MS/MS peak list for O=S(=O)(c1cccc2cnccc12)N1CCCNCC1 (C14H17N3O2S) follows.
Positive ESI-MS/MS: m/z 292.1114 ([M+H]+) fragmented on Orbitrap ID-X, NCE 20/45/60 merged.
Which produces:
strong (>30%): 292.111 [C14H18N3O2S+] 99.091 [C5H11N2+]
medium (5-30%): 70.065 [C4H8N+] 68.049 [C4H6N+] 58.065 [C3H8N+] 146.060 44.049 [C2H6N+] 85.076 [C4H9N2+] 69.057 [C4H7N+]
weak (<5%): 129.057 [C9H7N+] 156.055 56.049 [C3H6N+]
